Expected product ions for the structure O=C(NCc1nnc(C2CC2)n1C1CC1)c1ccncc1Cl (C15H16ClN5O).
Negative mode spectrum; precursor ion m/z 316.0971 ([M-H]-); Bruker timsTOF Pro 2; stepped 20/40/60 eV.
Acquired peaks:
81.0464:3 111.9954:60 163.0623:7 203.0937:93 316.0979:100
CCS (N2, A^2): 175.4
